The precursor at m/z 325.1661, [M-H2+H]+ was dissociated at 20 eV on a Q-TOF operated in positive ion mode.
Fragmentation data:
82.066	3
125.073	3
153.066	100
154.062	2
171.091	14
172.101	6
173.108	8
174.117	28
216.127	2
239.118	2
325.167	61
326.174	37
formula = C18H22N4O2
smiles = Cc1noc(CCCC(=O)N2CCN(C3CC3)c3ccccc32)n1
